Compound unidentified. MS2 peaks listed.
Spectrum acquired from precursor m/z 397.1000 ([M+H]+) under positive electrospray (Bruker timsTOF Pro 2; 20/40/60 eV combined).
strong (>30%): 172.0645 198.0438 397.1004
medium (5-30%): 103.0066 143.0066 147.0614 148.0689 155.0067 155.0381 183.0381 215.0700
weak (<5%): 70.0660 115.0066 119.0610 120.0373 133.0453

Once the [M+H]+ adduct is accounted for, M = 397.1000 - 1.0073 = 396.0927 Da.
Elemental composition C18H19Cl2FN4O (+1.8 ppm, RDBE 10), picked from 210 formulas within 10 ppm.
Reading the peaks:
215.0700 C8H12ClN4O+, loss of C10H8ClF
198.0438 C8H9ClN3O+, loss of C10H11ClFN
183.0381 C10H9ClF+, loss of C8H11ClN4O
155.0067 C8H5ClF+, loss of C10H15ClN4O
148.0689 C10H9F+, loss of C8H11Cl2N4O
147.0614 C10H8F+, loss of C8H12Cl2N4O
143.0066 C7H5ClF+, loss of C11H15ClN4O
Structural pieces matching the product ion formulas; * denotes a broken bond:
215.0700 *NC(=O)N1CCC(n2cc(Cl)cn2)C1
198.0438 *C(=O)N1CCC(n2cc(Cl)cn2)C1
183.0381 *CC1(c2ccc(F)cc2Cl)CC1
148.0689 *CC1(c2ccc(F)cc2*)CC1
Taken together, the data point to O=C(NCC1(c2ccc(F)cc2Cl)CC1)N1CCC(n2cc(Cl)cn2)C1 (C18H19Cl2FN4O).
